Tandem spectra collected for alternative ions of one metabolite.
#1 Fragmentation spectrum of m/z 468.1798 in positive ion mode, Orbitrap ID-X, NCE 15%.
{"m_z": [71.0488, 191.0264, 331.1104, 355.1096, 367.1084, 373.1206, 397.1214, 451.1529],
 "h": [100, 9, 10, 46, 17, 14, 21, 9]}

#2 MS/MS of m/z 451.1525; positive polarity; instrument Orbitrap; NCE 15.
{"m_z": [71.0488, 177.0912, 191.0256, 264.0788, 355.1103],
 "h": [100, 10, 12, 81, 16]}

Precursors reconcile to 450.1460 from 468.1798 as [M+NH4]+; 450.1452 from 451.1525 as [M+H]+.
formula	C23H27ClO7
fragments	from the [M+H]+ precursor, 355.1103 C21H20ClO3+; 264.0788 C17H12O3+; 191.0256 C11H8ClO+; 177.0912 C11H13O2+; 71.0488 C4H7O+
smiles	OCC1OC(c2ccc(Cl)c(Cc3ccc(OC4CCOC4)cc3)c2)C(O)C(O)C1O
name	Empagliflozin
